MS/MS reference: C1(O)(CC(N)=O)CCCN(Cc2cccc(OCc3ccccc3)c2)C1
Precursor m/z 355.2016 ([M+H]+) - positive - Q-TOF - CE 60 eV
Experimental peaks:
{"mzs": [91.0544, 141.0705, 178.0783, 154.0784, 181.0654, 153.0703, 182.0728, 107.0495, 128.0625, 115.0545, 152.0627, 129.0698, 167.0857, 165.0704, 177.0704, 169.1020], "intensities": [100, 20, 19, 12, 7, 7, 6, 6, 5, 4, 4, 3, 3, 3, 2, 2], "ion": ["C7H7+", "C11H9+", "C14H10+", "C12H10+", "C13H9O+", "C12H9+", "C13H10O+", "C7H7O+", "C10H8+", "C9H7+", "", "C10H9+", "C13H11+", "C13H9+", "C14H9+", "C13H13+"]}
CCS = 186.2
